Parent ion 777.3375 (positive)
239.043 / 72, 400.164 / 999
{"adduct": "[2M+Na]+", "formula": "C22H23N3O3", "precursor_ion": "C44H46N6NaO6+", "rdbe": "13", "smiles": "COc1ccc(-n2cc(O)c(C(=O)N3CCC(c4ccccc4)CC3)n2)cc1", "instrument": "Bruker timsTOF Pro 2", "collision_energy": "60 eV", "ccs": "286.8"}
